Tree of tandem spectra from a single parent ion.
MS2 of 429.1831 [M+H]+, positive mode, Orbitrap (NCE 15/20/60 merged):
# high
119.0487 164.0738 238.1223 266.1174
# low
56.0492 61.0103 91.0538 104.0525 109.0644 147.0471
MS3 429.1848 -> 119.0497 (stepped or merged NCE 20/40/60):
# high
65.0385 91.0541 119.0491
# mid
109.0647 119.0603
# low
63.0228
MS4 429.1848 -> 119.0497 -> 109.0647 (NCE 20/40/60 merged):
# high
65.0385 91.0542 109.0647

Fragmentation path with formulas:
C23H29N2O4S+ -(C15H22N2O3S)-> C8H7O+
FORMULA: C23H28N2O4S
SMILES: COC(=O)C(CCSC)NC(=O)C(Cc1ccccc1)NC(=O)c1ccc(C)cc1
